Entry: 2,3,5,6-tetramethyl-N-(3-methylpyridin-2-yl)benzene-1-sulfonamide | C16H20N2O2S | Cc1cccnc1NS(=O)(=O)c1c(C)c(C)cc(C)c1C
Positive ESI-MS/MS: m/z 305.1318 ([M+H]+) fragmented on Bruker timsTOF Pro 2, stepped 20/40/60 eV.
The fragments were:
108.069 999
305.132 883
133.102 637
80.050 256
107.061 247
241.170 153
105.070 150
81.057 145
171.022 136
119.086 130
91.054 105
91.042 91
117.070 78
118.077 53
239.154 51
77.039 50
Collision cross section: 169.3
